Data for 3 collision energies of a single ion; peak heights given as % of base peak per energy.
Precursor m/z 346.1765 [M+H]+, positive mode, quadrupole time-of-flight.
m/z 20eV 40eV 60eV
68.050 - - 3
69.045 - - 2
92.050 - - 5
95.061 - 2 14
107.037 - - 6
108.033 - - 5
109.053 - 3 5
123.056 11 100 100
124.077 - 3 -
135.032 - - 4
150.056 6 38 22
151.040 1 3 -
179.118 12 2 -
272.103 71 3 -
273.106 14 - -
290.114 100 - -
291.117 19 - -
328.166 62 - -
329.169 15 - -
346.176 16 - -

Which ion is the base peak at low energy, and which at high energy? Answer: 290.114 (C14H16N3O4+) and 123.056 (C6H7N2O+), respectively.
fragments: 328.166 C18H22N3O3+, 290.114 C14H16N3O4+, 272.103 C14H14N3O3+, 179.118 C10H15N2O+, 150.056 C8H8NO2+, 123.056 C6H7N2O+, 95.061 C5H7N2+
formula: C18H23N3O4
smiles: CCc1c(C(=O)Nc2ccc(C(=O)O)c(OC)c2)cnn1C(C)(C)C
